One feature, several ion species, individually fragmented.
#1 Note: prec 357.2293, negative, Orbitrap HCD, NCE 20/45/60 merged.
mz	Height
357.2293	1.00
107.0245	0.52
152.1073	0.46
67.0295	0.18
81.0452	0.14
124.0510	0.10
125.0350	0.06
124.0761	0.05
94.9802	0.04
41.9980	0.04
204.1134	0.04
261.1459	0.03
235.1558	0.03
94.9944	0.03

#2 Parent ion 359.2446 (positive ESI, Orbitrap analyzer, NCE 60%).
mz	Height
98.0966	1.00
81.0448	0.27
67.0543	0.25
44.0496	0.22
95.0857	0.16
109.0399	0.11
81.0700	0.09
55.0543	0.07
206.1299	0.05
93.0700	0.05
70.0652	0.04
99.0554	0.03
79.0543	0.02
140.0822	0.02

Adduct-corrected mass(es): 358.2366 from 357.2293 as [M-H]-, 358.2373 from 359.2446 as [M+H]+.
formula: C20H30N4O2
fragments: from the [M-H]- precursor, 152.1073 C9H14NO-, 124.0510 C5H6N3O-, 107.0245 C5H3N2O-, 81.0452 C4H5N2-, 67.0295 C3H3N2-
smiles: CN(C(=O)C1CC2(CCC2)C1)C1CCCN(C(=O)Cc2ccn[nH]2)CC1
